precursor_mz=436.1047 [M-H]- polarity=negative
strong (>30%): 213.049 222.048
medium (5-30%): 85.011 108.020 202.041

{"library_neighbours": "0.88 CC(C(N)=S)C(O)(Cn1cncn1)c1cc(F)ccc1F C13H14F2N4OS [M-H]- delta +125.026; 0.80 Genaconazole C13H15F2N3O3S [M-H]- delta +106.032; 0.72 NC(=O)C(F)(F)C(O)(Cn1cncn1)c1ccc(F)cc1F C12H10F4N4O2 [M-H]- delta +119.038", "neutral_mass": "437.1122", "candidate_formulas": "C21H19ClF3N3O2 (+0.4 ppm), C22H17F2N5OS (-0.5 ppm), C13H17F2N7O8 (+3.0 ppm), C19H23F4NO2S2 (+3.1 ppm), C13H18ClF2N9O4 (-4.3 ppm); 121 CHNOPSFCl formulas within 5 ppm", "formula": "C22H17F2N5OS", "class": "Phenylpropanes", "name": "Isavuconazole", "smiles": "CC(c1nc(-c2ccc(C#N)cc2)cs1)C(O)(Cn1cncn1)c1cc(F)ccc1F", "instrument": "Orbitrap ID-X", "collision_energy": "NCE 20/30/60 merged"}
